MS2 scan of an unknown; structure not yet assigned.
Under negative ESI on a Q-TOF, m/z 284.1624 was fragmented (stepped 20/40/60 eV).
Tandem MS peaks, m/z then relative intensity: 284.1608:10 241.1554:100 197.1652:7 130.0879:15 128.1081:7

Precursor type [M-H]-; M(neutral) = 284.1624 + 1.0073 = 285.1697 Da.
Only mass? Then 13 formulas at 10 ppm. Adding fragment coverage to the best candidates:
C10H24FN3O5 -1.1 ppm, 94%
C13H23N3O4 +2.9 ppm, 100%
C8H24ClN7O2 +5.9 ppm, 94%
C12H26F2NO2P +9.7 ppm, 94%
Evidence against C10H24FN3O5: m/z 197.1652 is matched only by C11H21N2O- from C13H23N3O4.
Fragment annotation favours C13H23N3O4, with a +2.9 ppm error and RDBE of 4.
Key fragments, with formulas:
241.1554 C12H21N2O3-, loss of isocyanic acid (CHNO)
197.1652 C11H21N2O-, loss of C2HNO3
130.0879 C6H12NO2-, loss of C7H10N2O2
128.1081 C7H14NO-, loss of C6H8N2O3
Fragments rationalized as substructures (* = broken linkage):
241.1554 *N1CCCC(C(=O)NC(CC(C)C)C(=O)O)C1
197.1652 *C(CC(C)C)NC(=O)C1CCCN(*)C1
130.0879 *NC(CC(C)C)C(=O)O
So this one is 2-[(1-carbamoylpiperidin-3-yl)formamido]-4-methylpentanoic acid, C13H23N3O4, with SMILES CC(C)CC(NC(=O)C1CCCN(C(N)=O)C1)C(=O)O.
This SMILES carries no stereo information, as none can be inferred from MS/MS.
